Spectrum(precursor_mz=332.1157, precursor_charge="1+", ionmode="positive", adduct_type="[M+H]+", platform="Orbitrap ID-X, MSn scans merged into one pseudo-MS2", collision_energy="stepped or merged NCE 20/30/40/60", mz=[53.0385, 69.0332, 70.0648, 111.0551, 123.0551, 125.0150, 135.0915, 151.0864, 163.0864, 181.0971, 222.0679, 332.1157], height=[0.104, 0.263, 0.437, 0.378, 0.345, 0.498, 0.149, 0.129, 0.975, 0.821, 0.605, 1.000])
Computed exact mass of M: 331.1088
Formulas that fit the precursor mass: C16H18N3O3P (-0.5 ppm), C14H22Cl2F3N (+0.9 ppm), C17H18ClN3O2 (-1.0 ppm), C13H16F3N5S (+1.7 ppm), C12H18ClF4N3O (+2.9 ppm); 24 CHNOPSFCl formulas within 5 ppm
Which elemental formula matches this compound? C17H18ClN3O2
Annotate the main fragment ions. 222.0679 C12H13ClNO+, 163.0864 C9H11N2O+, 135.0915 C8H11N2+, 125.0150 C7H6Cl+, 123.0551 C6H7N2O+, 111.0551 C5H7N2O+, 70.0648 C4H8N+, 69.0332 C4H5O+
Write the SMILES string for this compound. Cc1ccc(=O)n(CC2CN(C(=O)Cc3ccc(Cl)cc3)C2)n1
